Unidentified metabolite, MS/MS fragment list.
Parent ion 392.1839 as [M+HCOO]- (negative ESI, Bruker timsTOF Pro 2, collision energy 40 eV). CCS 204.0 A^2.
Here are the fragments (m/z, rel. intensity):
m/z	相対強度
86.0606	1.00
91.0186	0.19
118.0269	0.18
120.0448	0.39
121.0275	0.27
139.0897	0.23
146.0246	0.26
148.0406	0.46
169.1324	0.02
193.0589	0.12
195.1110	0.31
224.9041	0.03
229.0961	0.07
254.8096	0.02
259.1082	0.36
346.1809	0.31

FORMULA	C18H25N3O4
SMILES	CC(C)C(=O)N1CCC(NC(=O)NCc2ccc3c(c2)OCO3)CC1
